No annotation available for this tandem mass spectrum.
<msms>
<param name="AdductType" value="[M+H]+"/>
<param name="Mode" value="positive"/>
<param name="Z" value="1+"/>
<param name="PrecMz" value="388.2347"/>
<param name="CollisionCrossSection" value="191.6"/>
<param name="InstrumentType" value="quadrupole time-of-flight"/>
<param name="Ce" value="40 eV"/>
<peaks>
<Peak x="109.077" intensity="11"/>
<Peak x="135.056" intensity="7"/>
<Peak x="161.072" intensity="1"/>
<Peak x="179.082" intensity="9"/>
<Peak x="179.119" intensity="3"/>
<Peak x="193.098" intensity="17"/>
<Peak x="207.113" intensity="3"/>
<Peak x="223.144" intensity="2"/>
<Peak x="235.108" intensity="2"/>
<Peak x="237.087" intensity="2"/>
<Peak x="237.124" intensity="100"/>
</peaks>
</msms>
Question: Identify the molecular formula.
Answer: C20H29N5O3
Question: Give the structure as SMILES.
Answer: c12cnn(C)c1CCCN(C(=O)c1nn(CCOC)c3c1CC(C)OC3C)C2
